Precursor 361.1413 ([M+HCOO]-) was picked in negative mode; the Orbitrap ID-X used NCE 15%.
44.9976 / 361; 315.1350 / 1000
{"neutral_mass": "316.1423", "formula": "C17H20N2O4", "neutral_losses": "CH2O2 (formic acid from the adduct) to 315.1350", "rdbe": "9", "smiles": "CCCOc1cccc(C(=O)NCCNC(=O)c2ccco2)c1"}
